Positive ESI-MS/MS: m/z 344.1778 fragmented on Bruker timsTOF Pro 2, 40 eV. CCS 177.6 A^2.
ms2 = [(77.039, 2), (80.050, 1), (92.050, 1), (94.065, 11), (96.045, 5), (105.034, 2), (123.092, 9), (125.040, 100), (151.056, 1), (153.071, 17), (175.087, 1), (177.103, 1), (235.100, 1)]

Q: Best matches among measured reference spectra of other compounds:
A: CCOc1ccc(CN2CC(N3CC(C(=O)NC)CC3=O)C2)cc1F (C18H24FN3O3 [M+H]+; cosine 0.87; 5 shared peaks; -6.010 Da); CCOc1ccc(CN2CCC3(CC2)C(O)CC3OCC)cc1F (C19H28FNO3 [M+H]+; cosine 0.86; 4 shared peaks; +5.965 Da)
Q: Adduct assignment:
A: [M+H]+
Q: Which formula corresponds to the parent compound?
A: C19H22FN3O2
Q: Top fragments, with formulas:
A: 153.071 C9H10FO+, 125.040 C7H6FO+, 94.065 C6H8N+
Q: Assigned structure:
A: CCOc1ccc(CNC2CC(=O)N(C)C2c2cccnc2)cc1F
Q: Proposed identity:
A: (4R,5S)-4-{[(4-ethoxy-3-fluorophenyl)methyl]amino}-1-methyl-5-(pyridin-3-yl)pyrrolidin-2-one
